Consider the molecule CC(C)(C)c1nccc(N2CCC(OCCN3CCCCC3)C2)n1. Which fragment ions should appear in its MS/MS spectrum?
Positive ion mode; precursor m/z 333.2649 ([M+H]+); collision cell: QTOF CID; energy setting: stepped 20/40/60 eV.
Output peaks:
Masse 333.265 Int. 100 "C19H33N4O+"; Masse 204.150 Int. 42 "C12H18N3+"; Masse 112.112 Int. 19 "C7H14N+"; Masse 222.160 Int. 14 "C12H20N3O+"; Masse 164.118 Int. 9 "C9H14N3+"; Masse 189.126 Int. 7; Masse 188.118 Int. 5 "C11H14N3+"; Masse 207.136 Int. 5 "C11H17N3O+"; Masse 206.129 Int. 3 "C11H16N3O+"; Masse 174.103 Int. 3 "C10H12N3+"; Masse 192.114 Int. 2 "C10H14N3O+"
Ion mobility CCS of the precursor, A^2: 187.2
